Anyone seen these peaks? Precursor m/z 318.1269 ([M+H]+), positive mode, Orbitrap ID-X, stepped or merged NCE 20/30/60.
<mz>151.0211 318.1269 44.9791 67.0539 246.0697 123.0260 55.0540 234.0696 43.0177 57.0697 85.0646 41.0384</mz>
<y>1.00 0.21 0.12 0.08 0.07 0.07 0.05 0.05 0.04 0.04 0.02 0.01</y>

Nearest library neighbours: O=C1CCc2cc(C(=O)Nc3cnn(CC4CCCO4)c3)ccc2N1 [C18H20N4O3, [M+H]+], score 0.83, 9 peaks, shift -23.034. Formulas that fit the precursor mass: C16H19N3O2S (-0.5 ppm), C14H21FNO4P (+1.3 ppm), C13H23ClF3NS (+1.4 ppm), C24H15N (-2.6 ppm), C12H22ClF2NO4 (-2.9 ppm); 25 CHNOPSFCl formulas within 5 ppm. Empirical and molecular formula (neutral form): C16H19N3O2S. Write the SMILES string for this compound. CSc1ccccc1C(=O)Nc1cnn(C2CCOCC2)c1.
